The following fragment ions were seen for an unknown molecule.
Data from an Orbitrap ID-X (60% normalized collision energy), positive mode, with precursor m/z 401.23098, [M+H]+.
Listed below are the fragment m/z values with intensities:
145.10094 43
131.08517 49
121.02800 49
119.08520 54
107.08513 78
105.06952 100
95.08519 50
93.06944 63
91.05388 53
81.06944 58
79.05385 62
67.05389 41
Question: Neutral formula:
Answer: C24H32O5
Question: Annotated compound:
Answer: Desacetylcinobufagin
Question: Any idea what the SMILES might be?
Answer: CC12CCC(O)CC1CCC1C2CCC2(C)C(c3ccc(=O)oc3)C(O)C3OC132
